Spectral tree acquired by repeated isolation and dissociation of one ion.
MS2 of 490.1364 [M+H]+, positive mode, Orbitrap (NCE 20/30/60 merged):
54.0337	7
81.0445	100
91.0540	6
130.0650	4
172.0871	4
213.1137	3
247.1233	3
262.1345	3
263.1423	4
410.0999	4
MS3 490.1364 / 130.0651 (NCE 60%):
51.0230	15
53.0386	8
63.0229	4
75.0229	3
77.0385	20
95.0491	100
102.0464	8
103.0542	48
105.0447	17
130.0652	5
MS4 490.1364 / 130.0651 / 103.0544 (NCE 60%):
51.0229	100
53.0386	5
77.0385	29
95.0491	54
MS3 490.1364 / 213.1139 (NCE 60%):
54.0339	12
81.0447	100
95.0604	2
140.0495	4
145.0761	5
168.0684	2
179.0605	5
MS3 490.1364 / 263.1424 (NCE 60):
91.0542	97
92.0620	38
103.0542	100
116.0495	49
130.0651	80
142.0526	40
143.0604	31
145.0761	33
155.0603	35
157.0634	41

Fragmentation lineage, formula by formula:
C25H24N5O2S2+, minus C16H16N4O2S2 gives C9H8N+, minus CHN gives C8H7+
C25H24N5O2S2+, minus C13H11NO2S2 gives C12H13N4+
Which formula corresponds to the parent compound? C25H23N5O2S2
Resolved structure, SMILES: N#Cc1ccc2c(c1)CN(S(=O)(=O)c1cccs1)C(Cc1ccccc1)CN2Cc1cnc[nH]1
